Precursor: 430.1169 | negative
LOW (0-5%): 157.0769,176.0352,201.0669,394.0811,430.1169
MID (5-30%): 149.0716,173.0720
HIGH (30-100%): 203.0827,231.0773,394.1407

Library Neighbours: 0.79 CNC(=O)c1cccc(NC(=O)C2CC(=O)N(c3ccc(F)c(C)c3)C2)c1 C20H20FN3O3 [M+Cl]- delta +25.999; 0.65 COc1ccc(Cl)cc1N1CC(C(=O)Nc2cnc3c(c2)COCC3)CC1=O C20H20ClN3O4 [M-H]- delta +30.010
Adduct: [M+Cl]-
Formula: C21H21N3O5
Fragments: 394.1407 C21H20N3O5-; 231.0773 C12H11N2O3-; 203.0827 C11H11N2O2-; 173.0720 C10H9N2O-; 149.0716 C8H9N2O-
Smiles: C1COCc2cc(NC(=O)C3CC(=O)N(c4ccc5c(c4)OCCO5)C3)cnc21
Instrument: Orbitrap ID-X
Collision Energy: merged NCE 15/20/60
